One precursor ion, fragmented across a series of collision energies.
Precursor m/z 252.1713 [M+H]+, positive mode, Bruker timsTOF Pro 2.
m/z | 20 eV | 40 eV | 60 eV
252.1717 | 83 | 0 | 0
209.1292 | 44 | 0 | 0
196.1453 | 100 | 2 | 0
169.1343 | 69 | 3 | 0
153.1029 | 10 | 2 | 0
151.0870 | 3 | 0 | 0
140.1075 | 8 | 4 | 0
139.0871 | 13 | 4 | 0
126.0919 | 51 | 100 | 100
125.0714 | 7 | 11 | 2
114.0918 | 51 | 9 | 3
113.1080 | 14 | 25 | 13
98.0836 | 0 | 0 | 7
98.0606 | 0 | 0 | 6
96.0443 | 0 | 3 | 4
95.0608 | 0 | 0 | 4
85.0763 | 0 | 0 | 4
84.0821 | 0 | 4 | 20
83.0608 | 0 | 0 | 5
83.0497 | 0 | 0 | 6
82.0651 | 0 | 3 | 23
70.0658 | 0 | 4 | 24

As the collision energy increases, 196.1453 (C10H18N3O+) gives way to 126.0919 (C7H12NO+) as the dominant ion.
Formula: C13H21N3O2
Smiles: CCC(=O)N1CCCN(Cc2cc(C)on2)CC1
